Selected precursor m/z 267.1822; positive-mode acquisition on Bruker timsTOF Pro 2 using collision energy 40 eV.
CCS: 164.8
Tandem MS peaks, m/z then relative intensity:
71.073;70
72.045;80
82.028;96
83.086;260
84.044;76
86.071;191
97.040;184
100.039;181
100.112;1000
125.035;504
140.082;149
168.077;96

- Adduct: [M+H]+
- Proposed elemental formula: C13H22N4O2
- Proposed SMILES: CC(C)C1(NC(=O)CCc2nc(N(C)C)no2)CC1
